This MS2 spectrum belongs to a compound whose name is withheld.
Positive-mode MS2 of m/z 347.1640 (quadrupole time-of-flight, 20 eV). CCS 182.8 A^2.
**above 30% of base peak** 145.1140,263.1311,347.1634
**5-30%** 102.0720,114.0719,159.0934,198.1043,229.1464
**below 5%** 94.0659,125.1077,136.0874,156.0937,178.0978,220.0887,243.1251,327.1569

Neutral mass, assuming [M+H]+: 347.1640 - 1.0073 = 346.1567 Da.
Mass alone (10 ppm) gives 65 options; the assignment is C16H19FN6O2, error +4.0 ppm, RDBE 10.
Annotated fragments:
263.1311 C13H16FN4O+, loss of C3H4N2O
229.1464 C10H18FN4O+, loss of C6H2N2O
220.0887 C11H11FN3O+, loss of C5H9N3O
198.1043 C9H13FN3O+, loss of C7H7N3O
178.0978 C9H12N3O+, loss of C7H8FN3O
159.0934 C7H12FN2O+, loss of C9H8N4O
145.1140 C7H14FN2+, loss of C9H6N4O2
114.0719 C6H9FN+, loss of C10H11N5O2
102.0720 C5H9FN+, loss of C11H11N5O2
Pieces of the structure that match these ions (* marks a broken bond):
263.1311 *CN1CC(F)CC1CN(C)C(=O)c1cc(C#N)c[nH]1
229.1464 *N(C)CC1CC(F)CN1Cc1noc(C)n1
220.0887 *C(F)CC(*)CN(C)C(=O)c1cc(C#N)c[nH]1
198.1043 *CC1CC(F)CN1Cc1noc(C)n1
All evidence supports C16H19FN6O2 with the connectivity N1(Cc2noc(C)n2)CC(F)CC1CN(C)C(=O)c1cc(C#N)c[nH]1.
Other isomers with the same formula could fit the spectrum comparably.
